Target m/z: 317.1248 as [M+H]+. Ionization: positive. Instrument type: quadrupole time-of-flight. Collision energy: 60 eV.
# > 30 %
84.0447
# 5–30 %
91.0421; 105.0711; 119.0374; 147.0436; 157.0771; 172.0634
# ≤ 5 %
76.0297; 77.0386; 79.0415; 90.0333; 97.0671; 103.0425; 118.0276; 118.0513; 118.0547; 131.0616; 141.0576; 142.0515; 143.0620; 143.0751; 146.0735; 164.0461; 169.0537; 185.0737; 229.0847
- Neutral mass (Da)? 316.1172
- Parent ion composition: C15H17N4O4+
- What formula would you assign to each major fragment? 172.0634 C10H8N2O+, 157.0771 C10H9N2+, 84.0447 C4H6NO+
- Loss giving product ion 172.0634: C5H9N2O3
- Which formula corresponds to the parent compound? C15H16N4O4
- Groups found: lactam; nitro; benzene ring
- SMILES: CC(C)N1CC(c2nc(-c3ccc([N+](=O)[O-])cc3)no2)CC1=O
